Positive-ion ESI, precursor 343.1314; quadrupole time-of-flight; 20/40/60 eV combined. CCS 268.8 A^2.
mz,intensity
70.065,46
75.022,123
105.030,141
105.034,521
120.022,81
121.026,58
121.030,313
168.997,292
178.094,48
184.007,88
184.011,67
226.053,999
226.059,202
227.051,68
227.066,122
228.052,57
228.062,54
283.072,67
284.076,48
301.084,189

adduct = [M+H]+
neutral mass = 342.1249
precursor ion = C15H23N2O5S+
fragments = 226.053 C10H12NO3S+; 168.997 C7H5O3S+; 105.034 C7H5O+
diagnostic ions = 105.034 = benzoyl
formula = C15H22N2O5S
rdbe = 6
groups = ester; amide; sulfonamide; benzene ring
smiles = O(C(=O)CNC(=O)c1cccc(S(=O)(=O)NC(C)C)c1)C(C)C
